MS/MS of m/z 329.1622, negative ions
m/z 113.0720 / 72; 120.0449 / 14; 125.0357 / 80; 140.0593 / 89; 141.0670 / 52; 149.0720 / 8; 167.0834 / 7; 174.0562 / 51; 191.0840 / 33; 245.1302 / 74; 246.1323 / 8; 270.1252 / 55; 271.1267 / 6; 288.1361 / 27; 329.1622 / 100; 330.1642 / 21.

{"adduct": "[M-H]-", "neutral_mass": "330.1692", "formula": "C17H22N4O3", "precursor_ion": "C17H21N4O3-", "fragments": "245.1302 C14H17N2O2-, 174.0562 C10H8NO2-, 125.0357 C5H5N2O2-", "smiles": "Cc1noc(C(NC(=O)C(C)NC(=O)c2ccccc2)C(C)C)n1", "instrument": "Bruker timsTOF Pro 2", "collision_energy": "20/40/60 eV combined", "ccs": "183.8"}
